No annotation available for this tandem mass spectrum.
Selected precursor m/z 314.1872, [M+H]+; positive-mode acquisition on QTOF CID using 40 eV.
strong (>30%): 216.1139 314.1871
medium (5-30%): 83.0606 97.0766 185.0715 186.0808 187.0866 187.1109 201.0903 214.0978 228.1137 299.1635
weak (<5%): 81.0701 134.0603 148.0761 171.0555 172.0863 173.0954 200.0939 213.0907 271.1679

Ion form [M+H]+; neutral M computed as 314.1872 - 1.0073 = 313.1799.
26 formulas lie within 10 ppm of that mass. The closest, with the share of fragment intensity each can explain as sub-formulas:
C10H25ClFN7O +1.9 ppm, 62%
C9H25FN7O2P +2.5 ppm, 81%
C18H23N3O2 +2.9 ppm, 94%
C13H24ClN7 +5.6 ppm, 73%
C11H20FN9O +7.8 ppm, 77%
We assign C18H23N3O2, which fits the MS/MS peaks best (+2.9 ppm; RDBE = 9).
Reading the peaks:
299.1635 C17H21N3O2+, loss of a methyl radical (CH3)
228.1137 C13H14N3O+, loss of C5H10O
216.1139 C12H14N3O+, loss of C6H10O
214.0978 C12H12N3O+, loss of C6H12O
187.0866 C11H11N2O+, loss of C7H13NO
186.0808 C11H10N2O+, loss of C7H14NO
185.0715 C11H9N2O+, loss of C7H15NO
Fragment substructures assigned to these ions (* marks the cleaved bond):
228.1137 *CN(C)c1ccnc(-c2ccc(OC)cc2)n1
216.1139 *N(C)c1ccnc(-c2ccc(OC)cc2)n1
214.0978 *N(C)c1ccnc(-c2ccc(OC)cc2)n1
187.0866 *c1ccnc(-c2ccc(OC)cc2)n1
The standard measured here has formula C18H23N3O2 and structure COc1ccc(-c2nccc(N(C)CC3CCCOC3)n2)cc1.
